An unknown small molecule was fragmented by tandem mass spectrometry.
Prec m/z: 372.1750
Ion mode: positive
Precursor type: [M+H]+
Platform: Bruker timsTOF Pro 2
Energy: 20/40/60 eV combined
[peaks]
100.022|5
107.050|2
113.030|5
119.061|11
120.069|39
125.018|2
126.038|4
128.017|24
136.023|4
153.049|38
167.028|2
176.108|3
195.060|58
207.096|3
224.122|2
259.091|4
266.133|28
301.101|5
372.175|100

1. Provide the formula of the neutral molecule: C20H25N3O2S
2. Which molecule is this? N-cyclopropyl-N-{4-[(2,2-dimethyl-2,3,4,5-tetrahydro-1,4-benzoxazepin-4-yl)methyl]-1,3-thiazol-2-yl}acetamide
3. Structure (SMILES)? C(c1csc(N(C(C)=O)C2CC2)n1)N1Cc2ccccc2OC(C)(C)C1
